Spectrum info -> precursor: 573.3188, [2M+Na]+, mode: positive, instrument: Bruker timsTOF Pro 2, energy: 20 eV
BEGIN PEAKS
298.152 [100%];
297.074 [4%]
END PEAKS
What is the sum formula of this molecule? C15H21N3O2
Precursor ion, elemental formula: C30H42N6NaO4+
